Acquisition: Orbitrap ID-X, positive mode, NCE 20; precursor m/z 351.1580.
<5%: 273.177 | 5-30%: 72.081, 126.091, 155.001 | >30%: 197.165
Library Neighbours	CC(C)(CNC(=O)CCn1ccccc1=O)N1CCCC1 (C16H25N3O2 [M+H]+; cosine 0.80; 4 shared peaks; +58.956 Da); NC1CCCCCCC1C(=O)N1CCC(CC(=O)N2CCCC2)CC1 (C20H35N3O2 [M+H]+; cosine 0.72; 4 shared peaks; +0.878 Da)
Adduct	[M+H]+
Formula	C17H23ClN4O2
Fragments	197.165 C11H21N2O+, 126.091 C7H12NO+, 72.081 C4H10N+
Rdbe	8
Groups	amide; urea; pyridine; piperidine; pyrrolidine; aryl chloride
Smiles	O=C(CC1CCN(C(=O)Nc2cc(Cl)ccn2)CC1)N1CCCC1
